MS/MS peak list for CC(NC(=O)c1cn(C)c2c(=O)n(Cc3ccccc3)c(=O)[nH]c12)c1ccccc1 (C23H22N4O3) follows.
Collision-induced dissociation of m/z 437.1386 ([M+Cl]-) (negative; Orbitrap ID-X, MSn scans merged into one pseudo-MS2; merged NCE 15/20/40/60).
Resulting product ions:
m/z|Int.|assignment
121.0402|0.18|
254.0921|0.37|
401.1609|1.00|C23H21N4O3-
